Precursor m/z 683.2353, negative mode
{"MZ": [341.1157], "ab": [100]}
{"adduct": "[2M-H]-", "neutral_mass": "342.1216", "formula": "C18H18N2O5", "instrument": "Bruker timsTOF Pro 2", "collision_energy": "20 eV", "ccs": "244.7"}
